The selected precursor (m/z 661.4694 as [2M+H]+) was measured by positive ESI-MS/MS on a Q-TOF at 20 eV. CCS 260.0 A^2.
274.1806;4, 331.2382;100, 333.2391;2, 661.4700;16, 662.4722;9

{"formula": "C20H30N2O2", "fragments": "331.2382 C20H31N2O2+, 274.1806 C17H24NO2+", "smiles": "C1CC1NC(=O)CC12CC3CC(C1)CC(CC(=O)NC1CC1)(C3)C2", "name": "N-cyclopropyl-2-{3-[(cyclopropylcarbamoyl)methyl]adamantan-1-yl}acetamide"}
